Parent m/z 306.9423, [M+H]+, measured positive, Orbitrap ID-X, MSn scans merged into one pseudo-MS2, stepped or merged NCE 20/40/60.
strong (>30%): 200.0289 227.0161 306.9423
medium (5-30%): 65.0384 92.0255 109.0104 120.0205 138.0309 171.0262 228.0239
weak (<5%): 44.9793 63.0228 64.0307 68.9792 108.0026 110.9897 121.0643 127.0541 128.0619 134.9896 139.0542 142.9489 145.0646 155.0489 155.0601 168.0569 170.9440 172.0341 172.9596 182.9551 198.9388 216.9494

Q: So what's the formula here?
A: C13H7BrO2S
Q: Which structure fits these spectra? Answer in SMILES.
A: O=c1cc(-c2cccs2)oc2ccc(Br)cc12
